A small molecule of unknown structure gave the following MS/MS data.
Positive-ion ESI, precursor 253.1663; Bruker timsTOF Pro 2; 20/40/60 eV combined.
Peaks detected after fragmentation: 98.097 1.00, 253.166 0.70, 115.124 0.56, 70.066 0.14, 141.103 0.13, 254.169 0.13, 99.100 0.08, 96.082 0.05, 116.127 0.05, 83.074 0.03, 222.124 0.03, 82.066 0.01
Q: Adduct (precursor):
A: [M+H]+
Q: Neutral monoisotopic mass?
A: 252.1586
Q: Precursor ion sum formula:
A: C12H21N4O2+
Q: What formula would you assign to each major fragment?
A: 141.103 C7H13N2O+; 115.124 C6H15N2+; 98.097 C6H12N+; 96.082 C6H10N+; 70.066 C4H8N+
Q: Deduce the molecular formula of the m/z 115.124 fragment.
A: C6H15N2+
Q: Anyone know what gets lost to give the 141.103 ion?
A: C5H8N2O
Q: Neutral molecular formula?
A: C12H20N4O2
Q: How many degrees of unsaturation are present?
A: 5
Q: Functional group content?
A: tertiary amine; urea; piperidine
Q: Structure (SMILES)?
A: Cc1noc(C)c1NC(=O)NC1CCN(C)CC1
Q: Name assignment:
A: 3-(3,5-dimethyl-1,2-oxazol-4-yl)-1-(1-methylpiperidin-4-yl)urea
